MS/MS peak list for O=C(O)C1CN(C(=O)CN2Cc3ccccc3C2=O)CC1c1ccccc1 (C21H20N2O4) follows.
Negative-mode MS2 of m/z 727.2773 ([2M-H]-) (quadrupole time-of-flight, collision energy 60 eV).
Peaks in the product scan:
Dominant (over 30%):
117.0706 [C9H9-] 189.0671 [C10H9N2O2-]
Intermediate (5 to 30%):
190.0892 [C11H12NO2-]
Minor (up to 5%):
146.0600 [C9H8NO-]
